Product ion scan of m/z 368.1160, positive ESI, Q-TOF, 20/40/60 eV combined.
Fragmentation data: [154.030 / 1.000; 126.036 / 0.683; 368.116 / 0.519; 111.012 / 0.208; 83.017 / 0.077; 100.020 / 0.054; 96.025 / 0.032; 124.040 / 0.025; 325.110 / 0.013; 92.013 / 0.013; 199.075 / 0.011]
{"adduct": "[M+H]+", "formula": "C18H14FN5O3", "smiles": "COc1cnc(F)c(-c2nc(-c3cccc(-n4c(C)c[nH]c4=O)c3)no2)c1", "name": "1-{3-[5-(2-fluoro-5-methoxypyridin-3-yl)-1,2,4-oxadiazol-3-yl]phenyl}-5-methyl-2,3-dihydro-1H-imidazol-2-one"}
